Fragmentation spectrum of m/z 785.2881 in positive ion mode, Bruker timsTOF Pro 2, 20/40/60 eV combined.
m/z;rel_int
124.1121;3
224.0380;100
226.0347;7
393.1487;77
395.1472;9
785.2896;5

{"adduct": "[2M+H]+", "formula": "C19H24N2O5S", "smiles": "O=C(O)C1CC2CCCCC2N1C(=O)c1ccc(N2CCCS2(=O)=O)cc1"}
